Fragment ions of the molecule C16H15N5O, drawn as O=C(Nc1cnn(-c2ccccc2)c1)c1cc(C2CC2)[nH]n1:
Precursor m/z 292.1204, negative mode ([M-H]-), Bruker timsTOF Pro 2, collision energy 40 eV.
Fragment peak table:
65.015 166 C3HN2-
79.031 73 C4H3N2-
102.035 96
107.062 999 C6H7N2-
129.044 73
131.061 180
132.057 243 C7H6N3-
134.048 385
141.045 110 C9H5N2-
146.072 69
157.041 574
188.070 273 C9H8N4O-
210.104 128
238.099 136
247.099 104
265.108 66 C15H13N4O-
CCS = 177.6
